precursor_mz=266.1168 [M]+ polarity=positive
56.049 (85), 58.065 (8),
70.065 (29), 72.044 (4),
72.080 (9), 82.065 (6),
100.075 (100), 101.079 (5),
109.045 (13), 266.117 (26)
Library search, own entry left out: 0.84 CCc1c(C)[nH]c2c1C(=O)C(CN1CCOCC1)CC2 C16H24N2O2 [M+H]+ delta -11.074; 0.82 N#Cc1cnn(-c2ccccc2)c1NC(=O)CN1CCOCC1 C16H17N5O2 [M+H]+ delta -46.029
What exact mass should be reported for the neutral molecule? 266.1168
So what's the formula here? C15H14N4O
Structural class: Organoheterocyclic compounds > Indoles and derivatives > N-alkylindoles
Deduced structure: N(C(=O)Nc1cccnc1)c1ccc2c(ccn2C)c1
Instrument: Orbitrap ID-X
CE: 20% (normalized)
